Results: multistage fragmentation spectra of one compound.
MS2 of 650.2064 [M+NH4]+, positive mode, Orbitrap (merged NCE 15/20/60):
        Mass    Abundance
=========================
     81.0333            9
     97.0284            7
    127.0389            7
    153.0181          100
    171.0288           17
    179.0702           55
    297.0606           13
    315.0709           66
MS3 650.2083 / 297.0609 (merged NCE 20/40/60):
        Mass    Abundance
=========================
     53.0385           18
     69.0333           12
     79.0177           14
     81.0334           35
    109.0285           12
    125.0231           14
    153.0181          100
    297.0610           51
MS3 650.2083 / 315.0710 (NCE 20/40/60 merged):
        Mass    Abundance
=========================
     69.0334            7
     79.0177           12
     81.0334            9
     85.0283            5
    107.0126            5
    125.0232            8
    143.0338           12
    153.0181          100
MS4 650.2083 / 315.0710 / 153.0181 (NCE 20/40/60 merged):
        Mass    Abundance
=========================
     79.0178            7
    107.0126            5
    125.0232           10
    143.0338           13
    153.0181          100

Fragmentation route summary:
C30H36NO15+, minus C17H23NO7 gives C13H13O8+
C30H36NO15+, minus C17H21NO6 gives C13H15O9+, minus C6H10O5 gives C7H5O4+
1. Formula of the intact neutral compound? C30H32O15
2. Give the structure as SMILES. CC12CC3(O)OC(O1)C1(COC(=O)c4ccccc4)C3CC21OC1OC(COC(=O)c2cc(O)c(O)c(O)c2)C(O)C(O)C1O
3. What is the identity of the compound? galloylpaeoniflorin
